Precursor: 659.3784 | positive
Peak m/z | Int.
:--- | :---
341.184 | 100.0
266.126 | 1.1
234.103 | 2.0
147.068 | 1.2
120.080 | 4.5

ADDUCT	[2M+Na]+
FORMULA	C18H26N2O3
SMILES	COC(C)C(=O)N(CC(=O)N1CCCCC1)c1cccc(C)c1
NAME	2-methoxy-N-(3-methylphenyl)-N-[2-oxo-2-(piperidin-1-yl)ethyl]propanamide
INSTRUMENT	Bruker timsTOF Pro 2
COLLISION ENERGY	60 eV
CCS	258.3
